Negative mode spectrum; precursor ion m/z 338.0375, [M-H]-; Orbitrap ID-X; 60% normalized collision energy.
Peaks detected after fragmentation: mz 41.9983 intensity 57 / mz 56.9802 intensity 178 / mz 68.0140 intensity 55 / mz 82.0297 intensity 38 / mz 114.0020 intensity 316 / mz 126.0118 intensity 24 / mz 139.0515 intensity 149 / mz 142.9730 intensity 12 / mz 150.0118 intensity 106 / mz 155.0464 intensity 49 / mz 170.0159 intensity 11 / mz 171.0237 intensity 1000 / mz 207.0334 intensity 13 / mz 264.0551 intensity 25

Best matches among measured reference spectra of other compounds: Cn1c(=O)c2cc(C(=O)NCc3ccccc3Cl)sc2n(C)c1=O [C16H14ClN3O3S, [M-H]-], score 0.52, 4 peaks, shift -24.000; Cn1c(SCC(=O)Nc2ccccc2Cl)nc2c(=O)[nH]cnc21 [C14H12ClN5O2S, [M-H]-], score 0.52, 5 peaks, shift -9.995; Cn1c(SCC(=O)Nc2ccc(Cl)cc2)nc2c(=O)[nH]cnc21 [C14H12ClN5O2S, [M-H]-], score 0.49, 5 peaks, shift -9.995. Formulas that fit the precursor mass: C12H8ClF2N7O (+0.2 ppm), C14H14ClN3O3S (+1.0 ppm), C13H14N3O4PS (+1.5 ppm), C12H19ClNO4PS (-3.9 ppm), C8H15ClN7O2PS (+4.0 ppm); 58 CHNOPSFCl formulas within 5 ppm. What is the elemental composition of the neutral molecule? C14H14ClN3O3S. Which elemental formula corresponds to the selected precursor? C14H13ClN3O3S-. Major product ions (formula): 171.0237 C6H7N2O2S-, 139.0515 C6H7N2O2-, 56.9802 C2HS-. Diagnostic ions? 41.9983 = cyanate. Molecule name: N-(4-chlorophenyl)-2-[(1,3-dimethyl-2,6-dioxo-1,2,3,6-tetrahydro-4-pyrimidinyl)sulfanyl]acetamide. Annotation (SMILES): Cn1c(SCC(=O)Nc2ccc(Cl)cc2)cc(=O)n(C)c1=O.
